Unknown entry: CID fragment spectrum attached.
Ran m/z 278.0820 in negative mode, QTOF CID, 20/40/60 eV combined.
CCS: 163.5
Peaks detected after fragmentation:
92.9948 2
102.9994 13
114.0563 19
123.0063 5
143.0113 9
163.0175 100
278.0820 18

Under [M-H]-, neutral M equals 278.0820 + 1.0073 = 279.0893 Da.
How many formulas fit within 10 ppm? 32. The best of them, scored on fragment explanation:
C9H17N3O5S +1.4 ppm, 91%
C11H14N5O2P +2.7 ppm, 90%
C12H13F4NO2 +3.7 ppm, 100%
C9H14FN3O6 +9.4 ppm, 91%
With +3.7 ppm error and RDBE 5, C12H13F4NO2 fits the fragments better than the alternatives.
So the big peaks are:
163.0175 C7H3F4-, loss of C5H9NO2
143.0113 C7H2F3-, loss of C5H10FNO2
114.0563 C5H8NO2-, loss of C7H4F4
Each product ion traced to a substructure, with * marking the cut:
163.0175 *c1ccc(F)cc1C(F)(F)F
114.0563 *C(=O)NC(CC)CO
Note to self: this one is CCC(CO)NC(=O)c1ccc(F)cc1C(F)(F)F, C12H13F4NO2.
